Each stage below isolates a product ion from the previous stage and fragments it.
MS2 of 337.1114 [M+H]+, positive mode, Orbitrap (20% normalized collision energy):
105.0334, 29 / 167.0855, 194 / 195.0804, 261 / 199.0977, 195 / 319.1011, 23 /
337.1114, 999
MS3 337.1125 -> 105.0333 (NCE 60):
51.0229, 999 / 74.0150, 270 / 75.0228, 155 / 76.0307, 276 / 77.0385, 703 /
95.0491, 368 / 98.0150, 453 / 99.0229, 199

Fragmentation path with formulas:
C18H17N4OS+ -(C11H12N4S)-> C7H5O+
FORMULA: C18H16N4OS
SMILES: Nc1cc(N)nc(SC(C(=O)c2ccccc2)c2ccccc2)n1
